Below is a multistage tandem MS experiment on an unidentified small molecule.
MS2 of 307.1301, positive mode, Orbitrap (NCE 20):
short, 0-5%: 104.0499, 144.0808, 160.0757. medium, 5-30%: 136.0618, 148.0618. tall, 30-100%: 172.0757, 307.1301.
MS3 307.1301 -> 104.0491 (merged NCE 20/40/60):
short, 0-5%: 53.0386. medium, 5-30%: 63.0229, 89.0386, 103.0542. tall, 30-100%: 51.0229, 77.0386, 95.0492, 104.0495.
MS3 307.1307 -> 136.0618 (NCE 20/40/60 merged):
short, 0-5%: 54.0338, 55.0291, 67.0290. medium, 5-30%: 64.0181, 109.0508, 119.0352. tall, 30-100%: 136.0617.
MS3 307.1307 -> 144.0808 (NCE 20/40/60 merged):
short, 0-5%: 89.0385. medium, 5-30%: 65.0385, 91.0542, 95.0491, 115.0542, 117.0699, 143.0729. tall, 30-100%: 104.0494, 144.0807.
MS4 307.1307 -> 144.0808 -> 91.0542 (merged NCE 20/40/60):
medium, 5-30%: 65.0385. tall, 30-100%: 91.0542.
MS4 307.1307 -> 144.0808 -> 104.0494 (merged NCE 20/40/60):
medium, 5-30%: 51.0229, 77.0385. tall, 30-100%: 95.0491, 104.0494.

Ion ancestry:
C16H15N6O+ -(C11H9NO)-> C5H6N5+
C16H15N6O+ -(C6H5N5O)-> C10H10N+ -(C3H3N)-> C7H7+
C16H15N6O+ -(C6H5N5O)-> C10H10N+ -(C3H4)-> C7H6N+
adduct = [M+H]+
formula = C16H14N6O
smiles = c1ccc(-c2nc(CCNc3ncnc4[nH]ncc34)co2)cc1
